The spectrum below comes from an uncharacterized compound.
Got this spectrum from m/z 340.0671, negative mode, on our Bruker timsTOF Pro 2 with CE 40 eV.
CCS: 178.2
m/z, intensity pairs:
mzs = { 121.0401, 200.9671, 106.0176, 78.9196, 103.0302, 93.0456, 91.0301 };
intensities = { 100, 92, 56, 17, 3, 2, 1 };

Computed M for [M-H]-: 340.0671 + 1.0073 = 341.0744
Elemental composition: C14H20BrN3O2, +1.4 ppm, RDBE 6.
What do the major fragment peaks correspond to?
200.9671 C6H6BrN2O-, loss of C8H13NO
121.0401 C6H5N2O-, loss of C8H14BrNO
78.9196 Br-, loss of C14H19N3O2; bromide
Annotation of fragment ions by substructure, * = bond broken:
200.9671 *Nc1cc(=O)n(C)cc1Br
121.0401 *Nc1cc(=O)n(C)cc1*
Assigned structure CC(C)C1(CNC(=O)Nc2cc(=O)n(C)cc2Br)CC1; molecular formula C14H20BrN3O2.
